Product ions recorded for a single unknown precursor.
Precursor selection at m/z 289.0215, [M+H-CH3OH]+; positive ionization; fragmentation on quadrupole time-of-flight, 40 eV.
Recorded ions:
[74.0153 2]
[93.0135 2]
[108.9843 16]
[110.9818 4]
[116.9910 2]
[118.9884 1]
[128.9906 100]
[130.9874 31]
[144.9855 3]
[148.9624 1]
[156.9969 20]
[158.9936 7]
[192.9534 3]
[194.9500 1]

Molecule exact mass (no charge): 320.0398
Give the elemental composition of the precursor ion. C11H11ClFN2O2S+
Annotate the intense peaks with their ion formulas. 128.9906 C6H3ClF+, 108.9843 C6H2Cl+
Deduce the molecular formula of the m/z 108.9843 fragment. C6H2Cl+
How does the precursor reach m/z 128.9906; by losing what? C5H8N2O2S
Provide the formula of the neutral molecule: C12H14ClFN2O3S
Rings/DBs: 6
Detected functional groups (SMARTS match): methoxy; nitrile; sulfonamide; benzene ring; aryl fluoride; aryl chloride
Connectivity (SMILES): COCCN(CCC#N)S(=O)(=O)c1cccc(Cl)c1F
